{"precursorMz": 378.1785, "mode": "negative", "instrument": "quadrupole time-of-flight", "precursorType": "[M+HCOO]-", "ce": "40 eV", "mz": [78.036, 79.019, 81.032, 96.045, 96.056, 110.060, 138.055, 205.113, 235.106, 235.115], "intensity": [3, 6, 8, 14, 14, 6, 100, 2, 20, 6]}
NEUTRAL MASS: 333.1801
FORMULA: C16H23N5O3
FRAGMENTS: 138.055 C7H8NO2-, 96.056 C4H6N3-, 96.045 C5H6NO-
SMILES: Cn1cnnc1CC1(O)CCCN(CC(=O)NCc2ccco2)C1
NAME: N-[(furan-2-yl)methyl]-2-{3-hydroxy-3-[(4-methyl-4H-1,2,4-triazol-3-yl)methyl]piperidin-1-yl}acetamide
